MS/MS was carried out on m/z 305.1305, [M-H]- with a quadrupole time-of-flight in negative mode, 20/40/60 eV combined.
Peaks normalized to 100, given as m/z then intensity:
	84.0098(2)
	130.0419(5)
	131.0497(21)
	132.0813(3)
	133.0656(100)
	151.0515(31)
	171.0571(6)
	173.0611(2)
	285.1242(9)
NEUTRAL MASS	306.1380
PRECURSOR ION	C16H18FN2O3-
FORMULA	C16H19FN2O3
RDBE	8
GROUPS	amide, benzene ring, pyrrolidine
SMILES	NC(=O)C1CC(F)CN1C(=O)COc1ccc2c(c1)CCC2
